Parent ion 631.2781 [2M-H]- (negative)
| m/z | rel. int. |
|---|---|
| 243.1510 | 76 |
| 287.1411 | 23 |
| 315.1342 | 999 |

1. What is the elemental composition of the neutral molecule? C17H20N2O4
2. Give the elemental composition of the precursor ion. C34H39N4O8-
3. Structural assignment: O=C(O)C(=O)N1CCN(C(=O)C2(c3ccccc3)CCC2)CC1
4. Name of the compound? 2-oxo-2-[4-(1-phenylcyclobutanecarbonyl)piperazin-1-yl]acetic acid
5. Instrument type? Bruker timsTOF Pro 2
6. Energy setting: 20 eV
